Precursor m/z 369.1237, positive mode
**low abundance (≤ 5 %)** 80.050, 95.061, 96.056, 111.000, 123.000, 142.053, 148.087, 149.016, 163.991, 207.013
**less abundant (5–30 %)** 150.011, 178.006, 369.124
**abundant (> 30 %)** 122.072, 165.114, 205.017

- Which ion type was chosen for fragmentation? [M+H]+
- Anyone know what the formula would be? C18H17ClN6O
- Translate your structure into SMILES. c1cnc(N2CCN(C(=O)c3c[nH]nc3-c3ccc(Cl)cc3)CC2)nc1
- Which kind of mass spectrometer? Bruker timsTOF Pro 2
- Collision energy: stepped 20/40/60 eV
- CCS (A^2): 178.2
